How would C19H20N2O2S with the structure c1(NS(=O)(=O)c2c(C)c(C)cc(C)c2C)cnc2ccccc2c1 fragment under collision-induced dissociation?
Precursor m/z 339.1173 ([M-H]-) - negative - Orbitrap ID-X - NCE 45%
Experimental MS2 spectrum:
79.9806 | 0.033
141.0452 | 0.041
142.0528 | 1.000
143.0607 | 0.139
149.0964 | 0.045
206.0146 | 0.071
258.1278 | 0.034
273.1390 | 0.034
275.1545 | 0.208
339.1164 | 0.434
